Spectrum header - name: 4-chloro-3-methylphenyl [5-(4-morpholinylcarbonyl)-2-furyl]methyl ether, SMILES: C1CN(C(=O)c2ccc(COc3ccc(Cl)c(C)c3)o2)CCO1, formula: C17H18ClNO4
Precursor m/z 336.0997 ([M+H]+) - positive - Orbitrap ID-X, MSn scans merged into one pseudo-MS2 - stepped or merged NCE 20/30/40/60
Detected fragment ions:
Masse 42.034 Int. 68
Masse 45.033 Int. 70
Masse 51.023 Int. 42
Masse 52.031 Int. 318
Masse 53.039 Int. 255
Masse 54.034 Int. 65
Masse 70.029 Int. 150
Masse 79.018 Int. 60
Masse 80.025 Int. 159
Masse 81.033 Int. 891
Masse 108.020 Int. 351
Masse 114.055 Int. 43
Masse 122.060 Int. 44
Masse 151.039 Int. 55
Masse 158.072 Int. 47
Masse 166.086 Int. 435
Masse 194.081 Int. 1000
Masse 195.089 Int. 230
Masse 221.037 Int. 40
Masse 336.100 Int. 73
